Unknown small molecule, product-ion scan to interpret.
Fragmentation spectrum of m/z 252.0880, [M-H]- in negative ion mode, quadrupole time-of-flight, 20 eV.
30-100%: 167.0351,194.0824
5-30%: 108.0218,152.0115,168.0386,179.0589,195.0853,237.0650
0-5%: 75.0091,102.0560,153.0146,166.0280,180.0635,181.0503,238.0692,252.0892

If [M-H]- is correct, the neutral compound is 252.0880 + 1.0073 = 253.0953 Da.
Entry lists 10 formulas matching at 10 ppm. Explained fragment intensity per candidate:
C12H15NO5 +1.0 ppm, 89%
C10H17F2NO2S +1.9 ppm, 81%
C9H16FNO6 -3.5 ppm, 12%
Of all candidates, C12H15NO5 explains the product ions best (+1.0 ppm, RDBE 6).
Main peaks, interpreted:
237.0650 C11H11NO5-, loss of a methyl radical (CH3)
194.0824 C10H12NO3-, loss of C2H2O2
179.0589 C9H9NO3-, loss of C3H5O2
167.0351 C8H7O4-, loss of C4H7NO
152.0115 C7H4O4-, loss of C5H10NO
Fragment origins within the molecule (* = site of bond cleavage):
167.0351 *OC(=O)c1cc(OC)ccc1O
152.0115 *OC(=O)c1cc(O*)ccc1O
Confirmed: CCNC(=O)COC(=O)c1cc(OC)ccc1O (C12H15NO5).
